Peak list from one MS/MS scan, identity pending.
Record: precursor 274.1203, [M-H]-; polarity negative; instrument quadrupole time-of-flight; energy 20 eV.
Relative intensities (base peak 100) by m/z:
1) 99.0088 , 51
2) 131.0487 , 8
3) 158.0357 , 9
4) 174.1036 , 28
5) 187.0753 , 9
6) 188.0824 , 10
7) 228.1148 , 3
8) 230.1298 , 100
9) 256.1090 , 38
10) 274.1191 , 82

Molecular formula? C14H17N3O3. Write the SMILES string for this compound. CC(C)n1cc2ccc(NC(=O)CCC(=O)O)cc2n1. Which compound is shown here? 3-{[2-(propan-2-yl)-2H-indazol-6-yl]carbamoyl}propanoic acid.
